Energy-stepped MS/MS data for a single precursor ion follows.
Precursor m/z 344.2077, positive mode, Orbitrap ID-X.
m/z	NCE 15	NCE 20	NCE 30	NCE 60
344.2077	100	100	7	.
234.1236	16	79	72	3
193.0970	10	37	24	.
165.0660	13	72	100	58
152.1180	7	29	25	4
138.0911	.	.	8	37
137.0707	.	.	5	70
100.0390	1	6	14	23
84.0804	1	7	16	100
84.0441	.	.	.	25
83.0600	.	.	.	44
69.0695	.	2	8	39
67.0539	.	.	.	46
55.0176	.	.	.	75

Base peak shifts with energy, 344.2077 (C18H26N5O2+) first, then 84.0804 (C5H10N+) at the top of the ramp.
1. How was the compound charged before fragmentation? [M+H]+
2. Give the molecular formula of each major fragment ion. 234.1236 C12H16N3O2+, 193.0970 C10H13N2O2+, 165.0660 C8H9N2O2+, 152.1180 C8H14N3+, 138.0911 C8H12NO+, 137.0707 C7H9N2O+, 84.0804 C5H10N+, 84.0441 C4H6NO+
3. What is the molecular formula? C18H25N5O2
4. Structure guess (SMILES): O=C(CCc1nc(C2CCCC2)no1)N1CCC(n2cccn2)CC1
